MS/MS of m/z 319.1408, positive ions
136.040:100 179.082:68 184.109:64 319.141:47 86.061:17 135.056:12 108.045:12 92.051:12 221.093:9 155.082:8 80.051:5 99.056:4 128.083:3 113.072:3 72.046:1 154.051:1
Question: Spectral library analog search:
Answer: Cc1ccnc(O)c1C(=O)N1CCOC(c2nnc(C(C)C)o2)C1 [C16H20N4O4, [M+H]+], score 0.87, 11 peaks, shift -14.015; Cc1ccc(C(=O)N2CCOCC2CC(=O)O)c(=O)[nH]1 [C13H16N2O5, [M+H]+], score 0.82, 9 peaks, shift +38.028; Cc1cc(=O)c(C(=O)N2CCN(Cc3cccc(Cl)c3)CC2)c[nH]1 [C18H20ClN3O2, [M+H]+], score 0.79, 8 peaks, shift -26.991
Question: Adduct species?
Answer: [M+H]+
Question: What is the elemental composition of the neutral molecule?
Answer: C15H18N4O4
Question: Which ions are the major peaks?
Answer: 184.109 C8H14N3O2+; 179.082 C9H11N2O2+; 136.040 C7H6NO2+; 135.056 C7H7N2O+; 86.061 C4H8NO+
Question: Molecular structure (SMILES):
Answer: CCc1nnc(C2CN(C(=O)c3cncc(C)c3O)CCO2)o1
Question: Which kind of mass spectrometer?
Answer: Bruker timsTOF Pro 2
Question: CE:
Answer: stepped 20/40/60 eV
Question: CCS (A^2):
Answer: 174.7
